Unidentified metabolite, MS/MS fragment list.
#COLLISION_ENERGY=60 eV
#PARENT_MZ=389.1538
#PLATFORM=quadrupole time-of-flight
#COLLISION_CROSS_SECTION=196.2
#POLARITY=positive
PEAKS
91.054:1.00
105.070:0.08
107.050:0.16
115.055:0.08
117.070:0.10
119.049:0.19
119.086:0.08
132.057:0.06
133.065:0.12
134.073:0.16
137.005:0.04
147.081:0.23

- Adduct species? [M+H]+
- neutral_monoisotopic_mass: 388.1457
- What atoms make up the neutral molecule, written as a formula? C20H24N2O4S
- Unsaturation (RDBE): 10
- What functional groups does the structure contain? amide; benzene ring; thiophene
- Annotated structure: CCC(NC(=O)c1cc2c(s1)CCOC2)c1ccccc1OCC(=O)NC
